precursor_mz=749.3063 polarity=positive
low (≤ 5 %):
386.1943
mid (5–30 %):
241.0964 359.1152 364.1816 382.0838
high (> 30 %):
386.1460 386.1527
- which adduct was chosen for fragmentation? [2M+Na]+
- Which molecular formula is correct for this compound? C21H21N3O3
- Equivalents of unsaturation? 13
- Compound: N-[(1H-indol-2-yl)methyl]-1-(2-methoxyphenyl)-5-oxopyrrolidine-3-carboxamide
- What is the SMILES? COc1ccccc1N1CC(C(=O)NCc2cc3ccccc3[nH]2)CC1=O
- MS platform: Bruker timsTOF Pro 2
- CE: 40 eV
- Collision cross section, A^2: 258.4
